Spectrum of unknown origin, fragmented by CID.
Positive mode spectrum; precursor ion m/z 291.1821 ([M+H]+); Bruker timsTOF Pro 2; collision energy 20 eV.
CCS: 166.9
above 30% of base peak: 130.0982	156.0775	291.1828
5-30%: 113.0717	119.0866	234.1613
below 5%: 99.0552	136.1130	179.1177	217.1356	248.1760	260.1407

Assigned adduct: [M+H]+. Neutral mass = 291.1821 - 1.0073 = 290.1748 Da.
Entry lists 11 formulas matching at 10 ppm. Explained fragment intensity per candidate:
C15H22N4O2 +1.9 ppm, 100%
C12H23FN4O3 -2.1 ppm, 96%
C10H23ClN8 +4.8 ppm, 87%
C8H19FN10O +7.2 ppm, 100%
C12H26N4O2S -9.7 ppm, 89%
Tied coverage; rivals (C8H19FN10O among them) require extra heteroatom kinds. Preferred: C15H22N4O2, +1.9 ppm, RDBE 7.
Annotated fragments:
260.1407 C14H18N3O2+, loss of methylamine (CH5N)
234.1613 C13H20N3O+, loss of C2H3NO
156.0775 C6H10N3O2+, loss of C9H13N
130.0982 C5H12N3O+, loss of C10H11NO
119.0866 C9H11+, loss of C6H12N4O2
113.0717 C5H9N2O+, loss of C10H14N2O
Parts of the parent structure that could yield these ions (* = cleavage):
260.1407 *C(=O)NC1CN(C(=O)NCCc2cccc(C)c2)C1
234.1613 *NC1CN(C(=O)NCCc2cccc(C)c2)C1
156.0775 *C(=O)N1CC(NC(=O)NC)C1
130.0982 *N1CC(NC(=O)NC)C1
The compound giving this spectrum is 3-[(methylcarbamoyl)amino]-N-[2-(3-methylphenyl)ethyl]azetidine-1-carboxamide, C15H22N4O2, SMILES CNC(=O)NC1CN(C(=O)NCCc2cccc(C)c2)C1.
